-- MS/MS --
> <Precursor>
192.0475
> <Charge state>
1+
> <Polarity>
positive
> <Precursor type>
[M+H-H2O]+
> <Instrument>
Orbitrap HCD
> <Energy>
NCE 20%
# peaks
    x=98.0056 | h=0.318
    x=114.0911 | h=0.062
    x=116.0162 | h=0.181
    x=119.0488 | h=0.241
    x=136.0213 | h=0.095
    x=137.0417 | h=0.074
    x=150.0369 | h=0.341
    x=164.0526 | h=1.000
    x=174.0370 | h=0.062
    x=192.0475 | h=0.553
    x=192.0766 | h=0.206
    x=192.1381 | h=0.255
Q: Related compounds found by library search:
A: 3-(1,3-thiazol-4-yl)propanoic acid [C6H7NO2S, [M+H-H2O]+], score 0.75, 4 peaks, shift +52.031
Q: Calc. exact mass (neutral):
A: 209.0510
Q: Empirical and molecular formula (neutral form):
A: C10H11NO2S
Q: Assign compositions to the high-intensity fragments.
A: 164.0526 C9H10NS+; 150.0369 C8H8NS+; 137.0417 C8H9S+; 136.0213 C7H6NS+; 98.0056 C4H4NS+
Q: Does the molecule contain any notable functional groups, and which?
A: carboxylic acid; thiazole
Q: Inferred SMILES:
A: O=C(O)C1C2CCC1(c1cscn1)C2
